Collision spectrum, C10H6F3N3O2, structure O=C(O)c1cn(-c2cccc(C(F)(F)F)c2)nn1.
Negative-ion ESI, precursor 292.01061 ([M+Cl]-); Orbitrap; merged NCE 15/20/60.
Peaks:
+++, 30-100% | 184.03726
++, 5-30% | 212.04321 [C9H5F3N3-], 144.02576, 124.01943
+, 0-5% | 164.03220
